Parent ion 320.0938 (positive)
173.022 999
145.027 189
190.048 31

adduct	[M+H]+
neutral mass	319.0854
candidate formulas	C14H19F2NOS2 (-3.4 ppm), C14H16F3NO2S (+3.6 ppm), C16H15ClFN3O (-7.0 ppm), C9H11F2N7O4 (+7.7 ppm), C14H14ClN5O2 (+9.2 ppm); 59 CHNOPSFCl formulas within 10 ppm
formula	C14H16F3NO2S
fragments	190.048 C8H7F3NO+, 173.022 C8H4F3O+, 145.027 C7H4F3+
name	N-[(1-methanesulfinylcyclobutyl)methyl]-3-(trifluoromethyl)benzamide
smiles	CS(=O)C1(CNC(=O)c2cccc(C(F)(F)F)c2)CCC1
instrument	Bruker timsTOF Pro 2
collision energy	40 eV
